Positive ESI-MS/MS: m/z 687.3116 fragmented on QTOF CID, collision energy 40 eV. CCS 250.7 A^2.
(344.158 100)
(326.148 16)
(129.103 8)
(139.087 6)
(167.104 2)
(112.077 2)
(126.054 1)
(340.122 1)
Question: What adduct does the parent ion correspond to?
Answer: [2M+H]+
Question: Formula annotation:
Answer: C16H20F3N3O2
Question: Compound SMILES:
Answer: CN1CC(NC(=O)CNC(c2ccccc2)C(F)(F)F)CCC1=O
